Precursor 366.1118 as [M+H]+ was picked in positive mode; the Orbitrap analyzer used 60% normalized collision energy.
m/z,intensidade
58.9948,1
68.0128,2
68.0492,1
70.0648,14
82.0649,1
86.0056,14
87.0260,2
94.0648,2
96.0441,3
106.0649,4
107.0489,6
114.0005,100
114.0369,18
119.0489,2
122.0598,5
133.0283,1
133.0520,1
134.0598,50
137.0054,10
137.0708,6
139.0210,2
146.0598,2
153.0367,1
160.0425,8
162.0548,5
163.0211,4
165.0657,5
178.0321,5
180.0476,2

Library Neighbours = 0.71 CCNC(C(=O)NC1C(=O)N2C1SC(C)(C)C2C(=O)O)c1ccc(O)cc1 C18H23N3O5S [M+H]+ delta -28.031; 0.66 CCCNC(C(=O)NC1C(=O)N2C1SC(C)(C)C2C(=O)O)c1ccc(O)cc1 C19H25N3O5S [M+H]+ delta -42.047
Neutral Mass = 365.1045
Candidate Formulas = C16H19N3O5S (0.0 ppm), C15H25FNO2PS2 (-0.9 ppm), C10H17F5N5O2P (+1.4 ppm), C11H20ClN7O3S (+2.3 ppm), C17H12FN7O2 (+2.4 ppm); 58 CHNOPSFCl formulas within 5 ppm
Formula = C16H19N3O5S
Fragments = 137.0054 C7H5OS+; 134.0598 C8H8NO+; 114.0369 C5H8NS+; 114.0005 C4H4NOS+; 70.0648 C4H8N+
Np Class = Amino acids and Peptides; β-lactams; Penicillins
Smiles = CC1(C)SC2C(NC(=O)C(N)c3ccc(O)cc3)C(=O)N2C1C(=O)O
Name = amoxicillin
Reported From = Podophyllum peltatum, Arundo donax
